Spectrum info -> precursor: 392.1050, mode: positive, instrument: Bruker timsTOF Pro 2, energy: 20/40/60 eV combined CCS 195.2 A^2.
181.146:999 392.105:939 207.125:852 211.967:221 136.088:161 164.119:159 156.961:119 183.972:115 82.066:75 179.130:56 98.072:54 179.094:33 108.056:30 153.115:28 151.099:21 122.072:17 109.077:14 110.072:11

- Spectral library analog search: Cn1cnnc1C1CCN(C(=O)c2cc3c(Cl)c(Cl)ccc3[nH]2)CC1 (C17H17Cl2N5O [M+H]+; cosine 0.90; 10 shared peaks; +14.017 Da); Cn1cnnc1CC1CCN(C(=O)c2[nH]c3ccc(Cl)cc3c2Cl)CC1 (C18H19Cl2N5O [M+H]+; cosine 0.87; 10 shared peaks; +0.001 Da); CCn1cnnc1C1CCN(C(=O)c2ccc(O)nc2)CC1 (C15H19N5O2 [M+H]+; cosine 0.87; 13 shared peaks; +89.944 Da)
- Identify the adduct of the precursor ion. [M+H]+
- Uncharged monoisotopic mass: 391.0967
- Predicted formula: C18H19Cl2N5O
- Elucidated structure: [nH]1c(C(=O)N2CCC(c3nncn3CC)CC2)cc2c(Cl)c(Cl)ccc12
- Name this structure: 4,5-dichloro-2-[4-(4-ethyl-4H-1,2,4-triazol-3-yl)piperidine-1-carbonyl]-1H-indole
